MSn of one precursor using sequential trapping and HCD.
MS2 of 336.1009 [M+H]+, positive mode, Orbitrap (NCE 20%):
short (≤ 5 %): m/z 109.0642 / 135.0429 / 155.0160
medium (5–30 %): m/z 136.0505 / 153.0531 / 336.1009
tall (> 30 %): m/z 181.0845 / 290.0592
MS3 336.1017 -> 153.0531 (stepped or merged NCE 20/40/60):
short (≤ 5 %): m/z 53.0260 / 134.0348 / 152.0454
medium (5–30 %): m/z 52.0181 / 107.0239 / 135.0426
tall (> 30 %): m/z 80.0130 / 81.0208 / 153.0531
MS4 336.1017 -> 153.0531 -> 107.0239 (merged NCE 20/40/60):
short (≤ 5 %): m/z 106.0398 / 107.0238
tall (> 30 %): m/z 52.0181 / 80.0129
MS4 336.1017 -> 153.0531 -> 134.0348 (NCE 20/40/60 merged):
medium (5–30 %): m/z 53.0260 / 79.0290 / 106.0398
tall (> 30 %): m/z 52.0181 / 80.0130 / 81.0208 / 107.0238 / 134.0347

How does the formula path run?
C15H18N3O4S+ -(C9H11O2S)-> C6H7N3O2+ -(CH4NO)-> C5H3N2O+
C15H18N3O4S+ -(C9H11O2S)-> C6H7N3O2+ -(H3O)-> C6H4N3O+
1. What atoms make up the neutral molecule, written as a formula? C15H17N3O4S
2. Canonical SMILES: CCOC(=O)c1cnn2c1N(S(=O)(=O)c1cccc(C)c1)CC2
